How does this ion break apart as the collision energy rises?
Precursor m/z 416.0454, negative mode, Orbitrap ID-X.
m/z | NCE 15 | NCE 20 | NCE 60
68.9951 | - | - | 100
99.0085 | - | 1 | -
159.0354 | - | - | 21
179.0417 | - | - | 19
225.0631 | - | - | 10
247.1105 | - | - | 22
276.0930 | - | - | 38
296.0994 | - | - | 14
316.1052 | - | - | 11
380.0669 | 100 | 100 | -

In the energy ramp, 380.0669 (C17H13F3N3O2S-) starts as the base peak and 68.9951 (CF3-) ends as it.
1. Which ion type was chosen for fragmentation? [M+Cl]-
2. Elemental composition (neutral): C17H14F3N3O2S
3. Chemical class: Azoles / Pyrazoles
4. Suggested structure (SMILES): Cc1ccc(-c2cc(C(F)(F)F)nn2-c2ccc(S(N)(=O)=O)cc2)cc1
5. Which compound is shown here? celecoxib
